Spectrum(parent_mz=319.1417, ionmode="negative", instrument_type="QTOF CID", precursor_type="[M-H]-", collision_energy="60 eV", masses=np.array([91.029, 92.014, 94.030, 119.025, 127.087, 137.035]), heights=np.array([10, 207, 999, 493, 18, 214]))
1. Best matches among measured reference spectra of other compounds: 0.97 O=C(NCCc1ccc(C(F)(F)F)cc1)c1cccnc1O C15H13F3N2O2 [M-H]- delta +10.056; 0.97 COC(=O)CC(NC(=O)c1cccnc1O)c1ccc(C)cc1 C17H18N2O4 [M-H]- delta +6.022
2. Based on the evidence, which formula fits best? C15H20N4O4
3. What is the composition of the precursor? C15H19N4O4-
4. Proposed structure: CC(=O)N1CCN(C(=O)CCNC(=O)c2cccnc2O)CC1
